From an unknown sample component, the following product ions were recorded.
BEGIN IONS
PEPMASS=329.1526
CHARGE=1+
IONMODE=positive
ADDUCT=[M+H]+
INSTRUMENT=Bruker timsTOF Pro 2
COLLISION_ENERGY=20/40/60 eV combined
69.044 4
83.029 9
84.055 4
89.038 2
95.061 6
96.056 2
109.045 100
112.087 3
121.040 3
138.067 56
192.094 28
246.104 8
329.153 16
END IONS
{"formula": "C16H17FN6O", "groups": "urea; benzene ring; pyrazole; aryl fluoride", "smiles": "c1(C)n[nH]c(C)c1NC(=O)Nc1ccnn1Cc1ccc(F)cc1", "name": "3-(3,5-dimethyl-1H-pyrazol-4-yl)-1-{1-[(4-fluorophenyl)methyl]-1H-pyrazol-5-yl}urea"}
